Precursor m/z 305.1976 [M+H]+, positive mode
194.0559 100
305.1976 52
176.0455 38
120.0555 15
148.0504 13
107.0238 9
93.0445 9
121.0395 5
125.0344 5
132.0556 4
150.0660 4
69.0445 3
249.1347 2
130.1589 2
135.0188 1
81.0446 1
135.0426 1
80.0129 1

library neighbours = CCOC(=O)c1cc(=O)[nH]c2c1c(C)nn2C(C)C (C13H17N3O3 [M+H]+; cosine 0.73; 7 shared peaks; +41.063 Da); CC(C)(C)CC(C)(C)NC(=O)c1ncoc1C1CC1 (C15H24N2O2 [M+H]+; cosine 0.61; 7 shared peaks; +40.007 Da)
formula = C16H24N4O2
smiles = Cc1nn2cc[nH]c(=O)c2c1C(=O)N(CC(C)C)CC(C)C
instrument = Orbitrap ID-X
collision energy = NCE 15/20/30/60 merged
